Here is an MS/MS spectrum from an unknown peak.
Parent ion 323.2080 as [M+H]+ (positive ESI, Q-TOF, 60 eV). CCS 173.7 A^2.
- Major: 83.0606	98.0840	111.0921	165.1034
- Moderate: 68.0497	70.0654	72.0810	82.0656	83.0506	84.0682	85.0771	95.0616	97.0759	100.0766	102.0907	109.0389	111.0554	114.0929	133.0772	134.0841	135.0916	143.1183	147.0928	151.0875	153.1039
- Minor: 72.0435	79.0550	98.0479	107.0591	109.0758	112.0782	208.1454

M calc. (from [M+H]+): 323.2080 - 1.0073 = 322.2007 Da
Formula: C16H26N4O3, +0.7 ppm, RDBE 6 (one of 18 candidates at 10 ppm).
Top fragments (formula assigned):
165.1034 C9H13N2O+, loss of C7H14N2O2
111.0921 C6H11N2+, loss of C10H16N2O3
100.0766 C5H10NO+, loss of C11H17N3O2
98.0840 C5H10N2+, loss of C11H17N2O3
83.0606 C4H7N2+, loss of C12H20N2O3
The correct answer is 1-(2-methoxyethyl)-4-{[(2R,3S)-2-(1-methyl-1H-imidazol-2-yl)oxolan-3-yl]methyl}piperazin-2-one, C16H26N4O3, SMILES COCCN1CCN(CC2CCOC2c2nccn2C)CC1=O.
